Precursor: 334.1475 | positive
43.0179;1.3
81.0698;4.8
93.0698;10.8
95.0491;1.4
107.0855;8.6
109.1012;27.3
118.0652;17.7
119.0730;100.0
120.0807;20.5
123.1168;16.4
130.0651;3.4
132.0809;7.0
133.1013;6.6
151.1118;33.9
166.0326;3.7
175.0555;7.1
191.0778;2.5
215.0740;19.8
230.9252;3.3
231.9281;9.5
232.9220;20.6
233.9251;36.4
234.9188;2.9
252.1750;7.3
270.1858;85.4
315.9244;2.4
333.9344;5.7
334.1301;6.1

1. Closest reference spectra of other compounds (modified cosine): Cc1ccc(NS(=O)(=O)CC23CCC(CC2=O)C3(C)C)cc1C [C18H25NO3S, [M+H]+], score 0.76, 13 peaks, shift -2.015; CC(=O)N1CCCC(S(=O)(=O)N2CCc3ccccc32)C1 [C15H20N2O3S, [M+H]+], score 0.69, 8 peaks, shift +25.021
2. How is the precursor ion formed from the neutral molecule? [M+H]+
3. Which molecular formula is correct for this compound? C18H23NO3S
4. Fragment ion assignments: 215.0740 C10H15O3S+, 151.1118 C10H15O+, 123.1168 C9H15+, 120.0807 C8H10N+, 119.0730 C8H9N+, 118.0652 C8H8N+, 109.1012 C8H13+, 93.0698 C7H9+
5. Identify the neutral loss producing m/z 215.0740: C8H9N
6. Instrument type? Orbitrap ID-X
7. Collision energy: NCE 30%
